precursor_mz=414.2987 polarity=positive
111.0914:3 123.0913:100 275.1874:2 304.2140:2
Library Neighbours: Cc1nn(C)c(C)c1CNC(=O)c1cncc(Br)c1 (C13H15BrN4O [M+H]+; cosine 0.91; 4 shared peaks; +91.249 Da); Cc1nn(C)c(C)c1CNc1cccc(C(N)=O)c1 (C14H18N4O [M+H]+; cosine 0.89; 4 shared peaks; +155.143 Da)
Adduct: [M+H]+
Candidate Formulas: C22H35N7O (+2.7 ppm), C16H37F2N7O3 (-2.8 ppm), C18H40FN3O6 (+3.2 ppm), C24H41F2NS (-3.3 ppm); 15 CHNOPSFCl formulas within 5 ppm
Formula: C22H35N7O
Fragments: 123.0913 C7H11N2+
Smiles: N(Cc1c(C)nn(C)c1C)C(=O)CCC1CCN(c2cc(NCCC)ncn2)CC1
Instrument: Orbitrap ID-X
Collision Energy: 45% (normalized)
